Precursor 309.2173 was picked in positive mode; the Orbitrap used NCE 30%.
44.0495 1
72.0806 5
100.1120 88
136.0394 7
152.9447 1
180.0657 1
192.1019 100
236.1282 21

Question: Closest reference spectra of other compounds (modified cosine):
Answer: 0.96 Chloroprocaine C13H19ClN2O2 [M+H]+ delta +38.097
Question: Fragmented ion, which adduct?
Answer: [M+H]+
Question: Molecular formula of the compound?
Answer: C17H28N2O3
Question: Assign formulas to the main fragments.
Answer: 236.1282 C13H18NO3+, 192.1019 C11H14NO2+, 100.1120 C6H14N+
Question: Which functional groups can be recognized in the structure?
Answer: ester, tertiary amine, aniline nitrogen, benzene ring
Question: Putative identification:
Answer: Oxybuprocaine
Question: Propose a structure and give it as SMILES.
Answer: CCCCOc1cc(C(=O)OCCN(CC)CC)ccc1N
